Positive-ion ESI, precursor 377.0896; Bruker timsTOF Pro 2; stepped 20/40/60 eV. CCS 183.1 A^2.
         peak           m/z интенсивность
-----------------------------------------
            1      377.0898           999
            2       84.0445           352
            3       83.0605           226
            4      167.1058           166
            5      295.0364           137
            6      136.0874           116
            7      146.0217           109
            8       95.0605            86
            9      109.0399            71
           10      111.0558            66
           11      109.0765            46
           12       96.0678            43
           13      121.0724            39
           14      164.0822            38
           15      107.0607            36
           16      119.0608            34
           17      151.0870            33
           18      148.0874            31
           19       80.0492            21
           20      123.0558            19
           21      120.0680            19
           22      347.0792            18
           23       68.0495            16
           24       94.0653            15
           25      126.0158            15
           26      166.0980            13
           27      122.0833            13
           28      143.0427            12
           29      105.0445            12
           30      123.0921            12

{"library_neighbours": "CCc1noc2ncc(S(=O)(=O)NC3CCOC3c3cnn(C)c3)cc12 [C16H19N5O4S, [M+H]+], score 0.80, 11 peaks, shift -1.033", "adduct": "[M+H]+", "candidate_formulas": "C13H18Cl2N6O3 (+1.5 ppm), C14H15F3N4O3S (+1.7 ppm), C16H21FO5S2 (+2.3 ppm), C7H18ClF4N6O3P (+5.5 ppm); 166 CHNOPSFCl formulas within 10 ppm", "formula": "C14H15F3N4O3S", "groups": "sulfonamide; pyridine; pyrazole; trifluoromethyl", "smiles": "Cn1cc(C2OCCC2NS(=O)(=O)c2ccc(C(F)(F)F)nc2)cn1"}
